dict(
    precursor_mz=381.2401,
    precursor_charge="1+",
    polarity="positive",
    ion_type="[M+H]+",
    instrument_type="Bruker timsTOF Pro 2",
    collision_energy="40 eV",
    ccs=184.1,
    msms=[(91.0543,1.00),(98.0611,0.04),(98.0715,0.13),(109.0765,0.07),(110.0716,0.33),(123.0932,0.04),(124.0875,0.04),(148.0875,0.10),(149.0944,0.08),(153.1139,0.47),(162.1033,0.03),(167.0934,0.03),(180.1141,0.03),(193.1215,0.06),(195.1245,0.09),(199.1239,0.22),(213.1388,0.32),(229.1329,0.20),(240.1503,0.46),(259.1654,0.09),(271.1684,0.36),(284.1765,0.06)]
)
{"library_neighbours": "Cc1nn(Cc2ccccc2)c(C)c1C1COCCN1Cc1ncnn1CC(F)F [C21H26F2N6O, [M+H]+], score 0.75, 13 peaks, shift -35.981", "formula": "C21H28N6O", "diagnostic_ions": "91.0543 = benzyl/tropylium", "groups": "tertiary amine, benzene ring, morpholine, pyrazole", "smiles": "C1CN(Cc2n[nH]c(CC)n2)C(c2c(C)nn(Cc3ccccc3)c2C)CO1"}
